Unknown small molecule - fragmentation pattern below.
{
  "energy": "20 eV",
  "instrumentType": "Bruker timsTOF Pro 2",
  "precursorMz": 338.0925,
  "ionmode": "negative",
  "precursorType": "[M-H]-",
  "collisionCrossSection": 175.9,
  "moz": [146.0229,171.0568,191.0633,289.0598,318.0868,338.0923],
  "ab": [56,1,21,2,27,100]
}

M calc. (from [M-H]-): 338.0925 + 1.0073 = 339.0998 Da
Accurate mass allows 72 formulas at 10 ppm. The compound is C16H13F4N3O (+0.9 ppm, 10 rings plus double bonds).
How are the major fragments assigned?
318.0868 C16H11F3N3O-, loss of hydrogen fluoride (FH)
191.0633 C10H8FN2O-, loss of C6H4F3N
146.0229 C6H3F3N-, loss of C10H9FN2O
Observed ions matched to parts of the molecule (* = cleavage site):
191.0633 *C(=O)Nc1ccc2c(c1F)CCNC2
146.0229 *c1cccnc1C(F)(F)F
These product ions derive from O=C(Nc1ccc2c(c1F)CCNC2)c1cccnc1C(F)(F)F, molecular formula C16H13F4N3O.
